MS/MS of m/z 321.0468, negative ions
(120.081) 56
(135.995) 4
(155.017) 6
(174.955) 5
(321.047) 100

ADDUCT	[M-H]-
CANDIDATE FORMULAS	C15H15ClN2O2S (-0.6 ppm), C8H14F4N4OS2 (-1.4 ppm), C13H11FN4O3S (+1.5 ppm); 48 CHNOPSFCl formulas within 5 ppm
FORMULA	C15H15ClN2O2S
GROUPS	sulfonamide; benzene ring; aryl chloride
SMILES	CN=C(NS(=O)(=O)c1ccc(C)cc1)c1ccc(Cl)cc1
INSTRUMENT	Orbitrap ID-X
COLLISION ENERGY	NCE 20
